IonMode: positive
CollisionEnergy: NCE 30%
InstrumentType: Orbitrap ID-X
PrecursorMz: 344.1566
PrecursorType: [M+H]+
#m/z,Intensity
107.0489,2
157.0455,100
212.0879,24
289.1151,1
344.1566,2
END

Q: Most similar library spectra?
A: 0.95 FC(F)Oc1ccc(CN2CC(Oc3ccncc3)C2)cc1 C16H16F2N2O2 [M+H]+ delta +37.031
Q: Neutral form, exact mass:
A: 343.1496
Q: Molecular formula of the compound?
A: C19H19F2N3O
Q: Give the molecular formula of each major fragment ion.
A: 212.0879 C11H12F2NO+; 157.0455 C8H7F2O+
Q: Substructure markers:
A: 107.0489 = hydroxybenzyl
Q: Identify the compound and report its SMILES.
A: Cc1nc2ccccc2n1C1CN(Cc2ccc(OC(F)F)cc2)C1
